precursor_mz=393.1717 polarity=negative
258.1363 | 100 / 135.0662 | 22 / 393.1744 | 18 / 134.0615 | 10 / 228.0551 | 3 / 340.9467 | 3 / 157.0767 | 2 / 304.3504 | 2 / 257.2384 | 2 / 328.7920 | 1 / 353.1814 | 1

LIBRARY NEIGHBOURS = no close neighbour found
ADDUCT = [M-H]-
NEUTRAL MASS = 394.1787
FORMULA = C17H26N6O3S
SMILES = CC(C)(NS(C)(=O)=O)c1noc(C2CCc3nnn(C4CCCC4)c3C2)n1
INSTRUMENT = Bruker timsTOF Pro 2
COLLISION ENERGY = 20/40/60 eV combined
CCS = 202.7
